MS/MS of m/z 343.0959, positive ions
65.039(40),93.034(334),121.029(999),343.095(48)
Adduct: [M+H]+
Candidate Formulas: C13H24FO3PS2 (-0.7 ppm), C17H15ClN4O2 (+0.8 ppm), C9H18F4N2O5S (+4.0 ppm); 104 CHNOPSFCl formulas within 10 ppm
Formula: C17H15ClN4O2
Fragments: 121.029 C7H5O2+; 93.034 C6H5O+; 65.039 C5H5+
Smiles: N#Cc1nc(N2CCN(C(=O)c3cccc(O)c3)CC2)ccc1Cl
Name: 3-chloro-6-[4-(3-hydroxybenzoyl)piperazin-1-yl]pyridine-2-carbonitrile
Instrument: Bruker timsTOF Pro 2
Collision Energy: stepped 20/40/60 eV
Ccs: 181.2
